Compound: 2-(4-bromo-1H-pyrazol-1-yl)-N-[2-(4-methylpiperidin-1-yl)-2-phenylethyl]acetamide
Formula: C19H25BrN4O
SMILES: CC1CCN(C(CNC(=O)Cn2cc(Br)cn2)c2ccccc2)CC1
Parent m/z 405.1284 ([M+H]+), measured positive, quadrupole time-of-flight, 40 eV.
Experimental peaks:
Masse 100.1126 Int. 81 (C6H14N+); Masse 105.0703 Int. 12 (C8H9+); Masse 120.0813 Int. 59 (C8H10N+); Masse 132.0813 Int. 62 (C9H10N+); Masse 142.0656 Int. 30 (C10H8N+); Masse 158.9559 Int. 100 (C4H4BrN2+); Masse 288.0133 Int. 7 (C13H11BrN3+); Masse 306.0245 Int. 26 (C13H13BrN3O+)
Ion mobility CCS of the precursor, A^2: 192.8
